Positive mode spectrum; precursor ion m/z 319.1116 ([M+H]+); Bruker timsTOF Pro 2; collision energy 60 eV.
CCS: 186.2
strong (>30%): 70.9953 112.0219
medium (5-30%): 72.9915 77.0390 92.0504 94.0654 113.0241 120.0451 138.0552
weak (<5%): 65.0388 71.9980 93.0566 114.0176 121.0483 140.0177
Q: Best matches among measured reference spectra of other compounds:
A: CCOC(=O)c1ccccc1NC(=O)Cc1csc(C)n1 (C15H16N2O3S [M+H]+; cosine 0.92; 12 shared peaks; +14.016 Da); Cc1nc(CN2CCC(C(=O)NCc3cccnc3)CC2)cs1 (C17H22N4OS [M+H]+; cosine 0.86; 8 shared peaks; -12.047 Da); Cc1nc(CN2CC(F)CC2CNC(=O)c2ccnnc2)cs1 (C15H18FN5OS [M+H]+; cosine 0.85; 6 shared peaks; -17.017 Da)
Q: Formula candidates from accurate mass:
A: C10H17F3N2O6 (+1.4 ppm), C16H18N2O3S (+1.6 ppm), C11H25Cl2N2O2P (+3.9 ppm), C17H11FN6 (+4.4 ppm), C14H17F3N2OS (+9.3 ppm); 64 CHNOPSFCl formulas within 10 ppm
Q: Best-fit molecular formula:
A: C16H18N2O3S
Q: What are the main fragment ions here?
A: 138.0552 C7H8NO2+; 120.0451 C7H6NO+; 112.0219 C5H6NS+; 94.0654 C6H8N+; 92.0504 C6H6N+; 77.0390 C6H5+
Q: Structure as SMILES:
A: O=C(OC(C)C)c1ccc(NC(=O)Cc2csc(C)n2)cc1
Q: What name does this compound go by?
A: propan-2-yl 4-[2-(2-methyl-1,3-thiazol-4-yl)acetamido]benzoate
